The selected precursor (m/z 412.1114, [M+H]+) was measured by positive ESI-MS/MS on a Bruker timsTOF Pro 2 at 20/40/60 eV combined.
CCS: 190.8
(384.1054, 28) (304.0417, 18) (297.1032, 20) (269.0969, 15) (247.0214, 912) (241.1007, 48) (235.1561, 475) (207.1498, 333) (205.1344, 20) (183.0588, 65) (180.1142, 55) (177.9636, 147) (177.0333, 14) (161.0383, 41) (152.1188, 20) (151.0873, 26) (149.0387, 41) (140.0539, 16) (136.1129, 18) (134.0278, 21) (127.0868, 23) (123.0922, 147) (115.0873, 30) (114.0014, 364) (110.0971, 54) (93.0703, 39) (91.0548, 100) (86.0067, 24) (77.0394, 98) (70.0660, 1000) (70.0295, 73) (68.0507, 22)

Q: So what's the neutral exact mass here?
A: 411.1035
Q: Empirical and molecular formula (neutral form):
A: C16H21N5O4S2
Q: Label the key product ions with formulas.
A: 235.1561 C12H19N4O+, 207.1498 C12H19N2O+, 177.9636 C4H4NO3S2+, 114.0014 C4H4NOS+, 70.0660 C4H8N+
Q: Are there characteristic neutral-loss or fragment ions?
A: 70.0660 = pyrrolinium (proline/pyrrolidine immonium)
Q: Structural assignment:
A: C#CCCC1(CCNC(=O)C2CCCN2S(=O)(=O)c2sc(=O)[nH]c2C)N=N1
